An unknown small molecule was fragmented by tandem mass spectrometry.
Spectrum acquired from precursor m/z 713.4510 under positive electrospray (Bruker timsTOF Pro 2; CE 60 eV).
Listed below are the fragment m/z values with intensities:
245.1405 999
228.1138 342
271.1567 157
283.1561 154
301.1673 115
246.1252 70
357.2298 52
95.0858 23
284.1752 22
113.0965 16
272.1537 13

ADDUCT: [2M+H]+
FORMULA: C20H28N4O2
SMILES: Cc1nc(C(=O)NC2CCOC(C)(C)C2)nn1-c1ccccc1C(C)C
NAME: N-(2,2-dimethyloxan-4-yl)-5-methyl-1-[2-(propan-2-yl)phenyl]-1H-1,2,4-triazole-3-carboxamide
